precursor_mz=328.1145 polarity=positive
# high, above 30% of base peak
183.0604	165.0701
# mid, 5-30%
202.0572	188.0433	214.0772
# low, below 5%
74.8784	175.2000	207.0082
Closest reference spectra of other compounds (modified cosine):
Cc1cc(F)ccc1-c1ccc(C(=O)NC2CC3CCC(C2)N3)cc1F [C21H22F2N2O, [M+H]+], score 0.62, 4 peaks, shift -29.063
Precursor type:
[M+H-NH3]+
Candidate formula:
C19H18F2N2O2
MS2 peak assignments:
202.0572 C13H8F2+, 183.0604 C13H8F+, 165.0701 C13H9+
Please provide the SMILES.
Cc1cc(F)ccc1-c1ccc(C(=O)N2CCCC2C(N)=O)cc1F
Instrument:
Bruker timsTOF Pro 2
Which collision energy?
60 eV
Collision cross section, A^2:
186.7
